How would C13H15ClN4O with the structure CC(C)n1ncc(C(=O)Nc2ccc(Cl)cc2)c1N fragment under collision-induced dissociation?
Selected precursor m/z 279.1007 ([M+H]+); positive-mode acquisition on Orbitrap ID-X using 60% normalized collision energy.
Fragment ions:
54.0336(261) 67.0288(22)(C3H3N2+) 84.0553(40)(C3H6N3+) 110.0345(999)(C4H4N3O+) 134.0710(66)(C7H8N3+) 150.0102(21) 178.0052(33) 219.0431(38)(C10H8ClN4+)
